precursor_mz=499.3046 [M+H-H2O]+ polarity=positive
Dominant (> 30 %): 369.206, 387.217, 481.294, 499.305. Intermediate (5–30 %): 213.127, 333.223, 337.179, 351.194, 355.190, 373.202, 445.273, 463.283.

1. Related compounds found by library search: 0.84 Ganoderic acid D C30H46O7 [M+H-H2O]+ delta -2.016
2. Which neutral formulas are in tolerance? C24H51ClFN2O2PS (-0.5 ppm), C30H44O7 (-1.6 ppm), C19H46ClN8O4P (+2.1 ppm), C21H38F2N10O3 (-3.4 ppm); 78 CHNOPSFCl formulas within 5 ppm
3. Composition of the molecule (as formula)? C30H44O7
4. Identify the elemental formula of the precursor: C30H43O6+
5. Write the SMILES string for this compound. CC(CC(=O)CC(C)C1CC(=O)C2(C)C3=C(C(=O)CC12C)C1(C)CCC(O)C(C)(C)C1CC3O)C(=O)O
6. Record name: Ganoderic acid B
7. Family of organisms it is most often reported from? Ganodermataceae
8. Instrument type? Orbitrap ID-X
9. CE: 20% (normalized)
